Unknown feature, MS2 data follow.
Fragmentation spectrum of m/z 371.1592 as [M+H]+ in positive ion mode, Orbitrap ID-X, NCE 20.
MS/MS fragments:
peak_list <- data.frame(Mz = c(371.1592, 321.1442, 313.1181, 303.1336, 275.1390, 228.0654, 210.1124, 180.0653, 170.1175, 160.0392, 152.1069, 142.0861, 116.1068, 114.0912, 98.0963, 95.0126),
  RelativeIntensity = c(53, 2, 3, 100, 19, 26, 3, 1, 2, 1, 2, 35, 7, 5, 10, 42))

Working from [M+H]+: M = 371.1592 - 1.0073 = 370.1519 Da.
Even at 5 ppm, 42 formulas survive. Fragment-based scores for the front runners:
C10H20F2N8O5 -1.5 ppm, 99%
C18H24F2N2O2S -2.0 ppm, 100%
C20H22N2O5 -2.6 ppm, 100%
Fragment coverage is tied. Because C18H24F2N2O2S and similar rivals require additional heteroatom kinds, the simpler C20H22N2O5 is chosen (-2.6 ppm; RDBE 11).
Subformula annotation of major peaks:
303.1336 C16H19N2O4+, loss of C4H4O
275.1390 C15H19N2O3+, loss of C5H4O2
228.0654 C13H10NO3+, loss of C7H13NO2
142.0861 C7H12NO2+, loss of C13H11NO3
116.1068 C6H14NO+, loss of C14H9NO4
114.0912 C6H12NO+, loss of C14H11NO4
98.0963 C6H12N+, loss of C14H11NO5
95.0126 C5H3O2+, loss of C15H20N2O3
Suggested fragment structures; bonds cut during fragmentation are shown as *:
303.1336 *C(=O)N1CC(C(=O)N2CC(C)OC(C)C2)Oc2ccccc21
275.1390 *N1CC(C(=O)N2CC(C)OC(C)C2)Oc2ccccc21
228.0654 *C1CN(C(=O)c2ccco2)c2ccccc2O1
142.0861 *C(=O)N1CC(C)OC(C)C1
Formula C20H22N2O5 - structure CC1CN(C(=O)C2CN(C(=O)c3ccco3)c3ccccc3O2)CC(C)O1.
Some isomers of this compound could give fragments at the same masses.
